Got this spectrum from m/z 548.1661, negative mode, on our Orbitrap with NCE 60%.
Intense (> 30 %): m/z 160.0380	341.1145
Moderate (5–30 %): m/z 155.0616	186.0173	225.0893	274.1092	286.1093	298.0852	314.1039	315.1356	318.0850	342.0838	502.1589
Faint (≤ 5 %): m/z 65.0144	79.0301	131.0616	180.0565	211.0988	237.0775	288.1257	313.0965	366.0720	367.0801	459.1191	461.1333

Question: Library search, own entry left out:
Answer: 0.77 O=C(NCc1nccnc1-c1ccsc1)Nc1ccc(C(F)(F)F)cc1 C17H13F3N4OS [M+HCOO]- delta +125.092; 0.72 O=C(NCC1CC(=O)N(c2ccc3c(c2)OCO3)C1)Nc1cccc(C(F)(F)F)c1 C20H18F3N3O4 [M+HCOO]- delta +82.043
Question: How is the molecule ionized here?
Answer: [M+HCOO]-
Question: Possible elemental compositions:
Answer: C26H20F3N7O (-0.5 ppm), C20H28ClF2N7O2S (-0.6 ppm), C18H24F3N9O3S (+0.8 ppm), C23H33Cl2FN3O2P (+1.5 ppm); 176 CHNOPSFCl formulas within 5 ppm
Question: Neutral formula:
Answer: C26H20F3N7O
Question: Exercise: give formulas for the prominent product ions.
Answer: 502.1589 C26H19F3N7O-, 315.1356 C18H15N6-, 314.1039 C18H12N5O-, 225.0893 C11H9N6-, 160.0380 C7H5F3N-
Question: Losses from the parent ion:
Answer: CH2O2 (formic acid from the adduct) to 502.1589
Question: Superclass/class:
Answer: Benzene and substituted derivatives / Anilides
Question: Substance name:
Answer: NVP-BHG712
Question: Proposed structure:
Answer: Cc1ccc(C(=O)Nc2cccc(C(F)(F)F)c2)cc1Nc1nc(-c2cccnc2)nc2c1cnn2C
